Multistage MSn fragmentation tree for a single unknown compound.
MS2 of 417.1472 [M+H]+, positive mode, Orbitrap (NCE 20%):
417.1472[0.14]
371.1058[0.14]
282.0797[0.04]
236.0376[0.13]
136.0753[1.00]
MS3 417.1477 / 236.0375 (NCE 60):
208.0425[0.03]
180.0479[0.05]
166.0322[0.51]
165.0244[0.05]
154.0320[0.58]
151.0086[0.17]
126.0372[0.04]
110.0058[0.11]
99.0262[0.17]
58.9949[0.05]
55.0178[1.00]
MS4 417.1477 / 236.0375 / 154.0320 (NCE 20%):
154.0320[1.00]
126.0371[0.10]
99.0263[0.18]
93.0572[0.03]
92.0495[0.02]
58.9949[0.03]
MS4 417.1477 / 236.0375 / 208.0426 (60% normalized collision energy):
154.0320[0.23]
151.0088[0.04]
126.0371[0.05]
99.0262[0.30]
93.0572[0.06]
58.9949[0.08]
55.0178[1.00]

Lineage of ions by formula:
C21H25N2O5S+, minus C10H15NO2 gives C11H10NO3S+, minus C4H2O2 gives C7H8NOS+
C21H25N2O5S+, minus C10H15NO2 gives C11H10NO3S+, minus CO gives C10H10NO2S+
- Suggest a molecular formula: C21H24N2O5S
- Write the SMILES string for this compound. CCOC(=O)c1cc(CC)sc1NC(=O)C1CC(=O)N(c2ccc(OC)cc2)C1
- Compound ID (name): ethyl 5-ethyl-2-({[1-(4-methoxyphenyl)-5-oxopyrrolidin-3-yl]carbonyl}amino)thiophene-3-carboxylate
